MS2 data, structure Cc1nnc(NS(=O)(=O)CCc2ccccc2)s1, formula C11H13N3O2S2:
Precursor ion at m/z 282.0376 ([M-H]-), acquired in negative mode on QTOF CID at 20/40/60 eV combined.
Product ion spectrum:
strong (>30%): 114.0135 [C3H4N3S-] 282.0379 [C11H12N3O2S2-] 209.0396
medium (5-30%): 113.0058 103.9686 104.9769 201.0055
weak (<5%): 177.9746 [C3H4N3O2S2-]
